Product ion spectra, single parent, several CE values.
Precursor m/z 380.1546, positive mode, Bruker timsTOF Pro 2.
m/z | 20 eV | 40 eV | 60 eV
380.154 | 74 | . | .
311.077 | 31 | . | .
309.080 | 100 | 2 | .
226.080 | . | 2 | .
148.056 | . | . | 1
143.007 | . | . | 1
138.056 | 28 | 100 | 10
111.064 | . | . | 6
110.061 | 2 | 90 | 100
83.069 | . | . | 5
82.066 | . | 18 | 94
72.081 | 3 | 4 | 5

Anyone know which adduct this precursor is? [M+H]+
Which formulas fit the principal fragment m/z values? 309.080 C15H15ClFN2O2+; 138.056 C7H8NO2+; 82.066 C5H8N+
Which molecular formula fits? C19H23ClFN3O2
What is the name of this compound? N-[2-(2-chloro-6-fluorophenyl)-2-(pyrrolidin-1-yl)ethyl]-2-ethyl-4-methyl-1,3-oxazole-5-carboxamide
Which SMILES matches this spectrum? CCc1nc(C)c(C(=O)NCC(c2c(F)cccc2Cl)N2CCCC2)o1
